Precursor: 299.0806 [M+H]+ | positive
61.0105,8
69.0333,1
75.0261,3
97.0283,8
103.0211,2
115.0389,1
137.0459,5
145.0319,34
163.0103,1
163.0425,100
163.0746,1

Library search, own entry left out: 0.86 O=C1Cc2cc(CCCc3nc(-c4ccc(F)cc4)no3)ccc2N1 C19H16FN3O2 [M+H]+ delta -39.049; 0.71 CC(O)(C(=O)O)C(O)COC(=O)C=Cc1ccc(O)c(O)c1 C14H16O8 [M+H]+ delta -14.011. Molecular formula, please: C11H14N4O4S. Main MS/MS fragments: 163.0425 C6H11O3S+; 145.0319 C6H9O2S+; 137.0459 C5H5N4O+; 97.0283 C5H5O2+; 61.0105 C2H5S+. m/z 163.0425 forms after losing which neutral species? C5H4N4O. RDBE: 7. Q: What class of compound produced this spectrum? Nucleosides, nucleotides, and analogues > 5-deoxyribonucleosides > 5-deoxy-5-thionucleosides. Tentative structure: n1c[nH]c2c(ncn2C2OC(CSC)C(O)C2O)c1=O. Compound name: 5'-Methylthioinosine. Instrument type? Orbitrap ID-X. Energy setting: 15% (normalized).
